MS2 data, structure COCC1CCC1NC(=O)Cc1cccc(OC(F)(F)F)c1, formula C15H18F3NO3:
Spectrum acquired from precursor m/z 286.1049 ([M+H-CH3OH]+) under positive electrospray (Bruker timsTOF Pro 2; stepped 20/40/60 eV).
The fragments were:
Strong, 30-100%: [286.1054 [C14H15F3NO2+] / 175.0371 [C8H6F3O+] / 109.0450 / 84.0805 [C5H10N+]]
Medium, 5-30%: [220.0586 [C9H9F3NO2+] / 83.0289 / 68.9944 [CF3+] / 67.0540 [C5H7+]]
Weak, 0-5%: [134.0601 [C8H8NO+] / 89.0383 [C7H5+]]
